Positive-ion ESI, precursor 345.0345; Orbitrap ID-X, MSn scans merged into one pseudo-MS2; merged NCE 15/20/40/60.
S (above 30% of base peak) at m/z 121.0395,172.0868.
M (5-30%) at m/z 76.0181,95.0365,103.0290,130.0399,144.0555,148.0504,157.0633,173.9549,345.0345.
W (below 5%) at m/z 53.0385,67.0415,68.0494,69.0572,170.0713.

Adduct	[M+H]+
Formula	C15H13BrN4O
Smiles	N#Cc1cccc(N2CCC(Oc3ccncc3Br)C2)n1
